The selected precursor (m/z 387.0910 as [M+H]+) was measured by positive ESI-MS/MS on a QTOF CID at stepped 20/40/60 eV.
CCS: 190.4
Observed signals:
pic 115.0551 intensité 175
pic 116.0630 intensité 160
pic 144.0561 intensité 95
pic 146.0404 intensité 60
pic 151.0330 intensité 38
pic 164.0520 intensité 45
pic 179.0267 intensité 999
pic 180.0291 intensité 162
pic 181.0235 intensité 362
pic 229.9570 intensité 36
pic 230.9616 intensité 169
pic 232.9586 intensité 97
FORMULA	C20H16ClFN2O3
SMILES	CC(NC(=O)C1CC(=O)Nc2cc(F)ccc21)c1cc2cc(Cl)ccc2o1
